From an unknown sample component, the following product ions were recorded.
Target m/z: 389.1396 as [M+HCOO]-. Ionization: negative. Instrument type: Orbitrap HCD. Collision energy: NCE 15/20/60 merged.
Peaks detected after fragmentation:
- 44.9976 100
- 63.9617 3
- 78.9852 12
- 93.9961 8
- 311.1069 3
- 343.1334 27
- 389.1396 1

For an [M+HCOO]- ion, the uncharged species has mass 389.1396 - 44.9982 = 344.1414 Da.
Accurate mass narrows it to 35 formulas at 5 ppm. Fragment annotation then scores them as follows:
C23H20O3 +0.4 ppm, 85%
C15H21F5O3 +0.9 ppm, 85%
C15H24N2O5S +2.3 ppm, 85%
Fragment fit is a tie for C15H24N2O5S and C23H20O3. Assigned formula C15H24N2O5S (+2.3 ppm, RDBE 5).
How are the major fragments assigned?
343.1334 C15H23N2O5S-, loss of formic acid from the adduct (CH2O2)
311.1069 C14H19N2O4S-, loss of C2H6O3
Substructures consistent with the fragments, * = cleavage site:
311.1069 *C1(CNC(=O)c2cc(C)oc2C)CCN(S(C)(=O)=O)CC1
Best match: COC1(CNC(=O)c2cc(C)oc2C)CCN(S(C)(=O)=O)CC1 [C15H24N2O5S]
